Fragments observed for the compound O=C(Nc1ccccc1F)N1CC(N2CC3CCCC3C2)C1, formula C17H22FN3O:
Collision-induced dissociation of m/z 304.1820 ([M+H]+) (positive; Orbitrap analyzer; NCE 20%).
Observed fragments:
# major
304.1816 [C17H23FN3O+] 193.1332 [C11H17N2O+] 150.1274 [C10H16N+]
# moderate
167.1541 [C10H19N2+]
# minor
124.1118 [C8H14N+] 112.1119 [C7H14N+] 56.0494 [C3H6N+]
